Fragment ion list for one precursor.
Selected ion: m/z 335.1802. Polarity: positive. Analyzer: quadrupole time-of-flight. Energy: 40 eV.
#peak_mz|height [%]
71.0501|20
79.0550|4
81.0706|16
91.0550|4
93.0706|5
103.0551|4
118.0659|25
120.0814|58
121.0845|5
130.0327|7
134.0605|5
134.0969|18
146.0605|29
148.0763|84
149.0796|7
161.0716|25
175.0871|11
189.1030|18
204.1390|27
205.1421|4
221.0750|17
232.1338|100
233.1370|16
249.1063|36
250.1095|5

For [M+H]+ the neutral molecule weighs 335.1802 - 1.0073 = 334.1729.
Mass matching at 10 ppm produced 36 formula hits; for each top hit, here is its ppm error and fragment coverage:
C15H27FN2O3S +0.8 ppm, 91%
C11H26N8S2 +2.2 ppm, 84%
C18H26N2O2S +4.3 ppm, 96%
C15H22N6O3 -7.2 ppm, 88%
C15H24F2N2O4 +7.5 ppm, 91%
Fragment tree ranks C18H26N2O2S first (+4.3 ppm, RDBE 7).
The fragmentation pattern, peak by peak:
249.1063 C13H17N2OS+, loss of C5H10O
232.1338 C14H18NO2+, loss of C4H9NS
204.1390 C13H18NO+, loss of C5H9NOS
161.0716 C9H9N2O+, loss of C9H18OS
148.0763 C9H10NO+, loss of C9H17NOS
146.0605 C9H8NO+, loss of C9H19NOS
120.0814 C8H10N+, loss of C10H17NO2S
118.0659 C8H8N+, loss of C10H19NO2S
71.0501 C4H7O+, loss of C14H20N2OS
Annotation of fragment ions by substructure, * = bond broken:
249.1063 *CNc1cccc(C(=O)N2CCSCC2)c1C
232.1338 *C(=O)c1cccc(NCCC2CCCO2)c1C
204.1390 *c1cccc(NCCC2CCCO2)c1C
148.0763 *CNc1cccc(C(*)=O)c1C
Compound: Cc1c(NCCC2CCCO2)cccc1C(=O)N1CCSCC1; Formula: C18H26N2O2S
